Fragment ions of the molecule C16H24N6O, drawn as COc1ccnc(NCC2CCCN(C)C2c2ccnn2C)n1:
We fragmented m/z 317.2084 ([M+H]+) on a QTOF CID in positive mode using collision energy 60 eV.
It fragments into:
BIG PEAKS (above 30% of base peak): 95.060 [C5H7N2+] 109.040 [C5H5N2O+] 110.096 [C7H12N+] 138.066 [C6H8N3O+] | MID-SIZE PEAKS (5-30%): 69.045 [C3H5N2+] 82.029 94.065 [C6H8N+] 149.107 [C9H13N2+]
Ion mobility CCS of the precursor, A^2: 172.5
